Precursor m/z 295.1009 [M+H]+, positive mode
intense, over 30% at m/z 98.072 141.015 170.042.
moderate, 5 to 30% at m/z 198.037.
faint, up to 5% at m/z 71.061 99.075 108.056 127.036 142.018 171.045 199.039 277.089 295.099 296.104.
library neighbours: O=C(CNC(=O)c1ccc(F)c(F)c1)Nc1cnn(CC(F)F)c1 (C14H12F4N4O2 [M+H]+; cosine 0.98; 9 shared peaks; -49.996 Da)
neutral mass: 294.0928
formula: C13H12F2N4O2
fragments: 198.037 C9H6F2NO2+, 170.042 C8H6F2NO+, 141.015 C7H3F2O+, 98.072 C4H8N3+
smiles: Cn1cc(NC(=O)CNC(=O)c2cc(F)cc(F)c2)cn1
instrument: Bruker timsTOF Pro 2
collision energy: 20 eV
ccs: 173.5
